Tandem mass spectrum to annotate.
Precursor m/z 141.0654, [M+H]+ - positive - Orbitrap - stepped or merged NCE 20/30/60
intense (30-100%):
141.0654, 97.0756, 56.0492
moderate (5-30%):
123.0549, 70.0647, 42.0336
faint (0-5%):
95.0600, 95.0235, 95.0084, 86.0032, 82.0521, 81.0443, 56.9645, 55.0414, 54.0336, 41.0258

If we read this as [M+H]+, the neutral should be 141.0654 - 1.0073 = 140.0581 Da.
No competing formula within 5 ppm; C6H8N2O2 fits at -3.2 ppm with RDBE 4.
Key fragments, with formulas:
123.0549 C6H7N2O+, loss of water (H2O)
97.0756 C5H9N2+, loss of carbon dioxide (CO2)
Record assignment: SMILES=Cc1cnn(C)c1C(=O)O; formula=C6H8N2O2
